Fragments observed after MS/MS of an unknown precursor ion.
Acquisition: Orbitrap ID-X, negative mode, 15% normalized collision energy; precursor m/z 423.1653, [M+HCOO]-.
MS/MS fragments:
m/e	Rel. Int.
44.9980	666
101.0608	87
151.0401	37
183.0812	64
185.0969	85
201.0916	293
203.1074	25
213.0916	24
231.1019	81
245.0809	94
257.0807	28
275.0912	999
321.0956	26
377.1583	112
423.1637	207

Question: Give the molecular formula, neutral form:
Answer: C20H26O7
Question: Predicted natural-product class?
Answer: Terpenoids / Sesquiterpenoids / Germacrane sesquiterpenoids
Question: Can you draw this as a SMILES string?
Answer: C=C1C(=O)OC2C=C(CO)CCC=C(C=O)C(O)C(OC(=O)C(C)CC)C12
Question: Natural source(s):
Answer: Lecocarpus pinnatifidus, Acanthospermum hispidum
